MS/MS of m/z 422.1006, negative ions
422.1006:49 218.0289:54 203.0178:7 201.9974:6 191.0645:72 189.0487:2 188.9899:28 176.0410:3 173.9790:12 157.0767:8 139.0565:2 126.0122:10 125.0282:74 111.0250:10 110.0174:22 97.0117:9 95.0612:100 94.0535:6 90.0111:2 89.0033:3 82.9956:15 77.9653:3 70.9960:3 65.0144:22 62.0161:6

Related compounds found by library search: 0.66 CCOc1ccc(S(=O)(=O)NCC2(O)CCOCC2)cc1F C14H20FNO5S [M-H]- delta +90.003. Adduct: [M-H]-. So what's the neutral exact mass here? 423.1087. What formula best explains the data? C19H22FN3O3S2. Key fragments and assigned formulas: 218.0289 C8H9FNO3S-; 191.0645 C10H11N2S-; 188.9899 C6H4FNO3S-; 111.0250 C6H4FO-; 110.0174 C6H3FO-; 97.0117 C5H5S-; 95.0612 C5H7N2-; 82.9956 C4H3S-. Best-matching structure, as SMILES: CCOc1ccc(S(=O)(=O)NCC(c2ccsc2)n2nc(C)cc2C)cc1F. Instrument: Orbitrap ID-X, MSn scans merged into one pseudo-MS2. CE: NCE 20/40/45/60 merged.
